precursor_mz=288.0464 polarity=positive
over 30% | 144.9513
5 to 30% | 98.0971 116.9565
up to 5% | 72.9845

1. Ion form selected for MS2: [M+H]+
2. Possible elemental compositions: C7H11F2N3O5S (+1.3 ppm), C12H14ClNO3S (+2.9 ppm), C9H18ClNO3S2 (-8.8 ppm), C9H9F4NO5 (-8.9 ppm), C13H4F3N5 (-9.6 ppm); 48 CHNOPSFCl formulas within 10 ppm
3. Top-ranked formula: C12H14ClNO3S
4. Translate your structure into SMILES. c1cc(Cl)sc1C(=O)N1CCCC(C)C1C(=O)O
5. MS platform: Bruker timsTOF Pro 2
6. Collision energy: 40 eV
7. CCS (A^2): 158.0
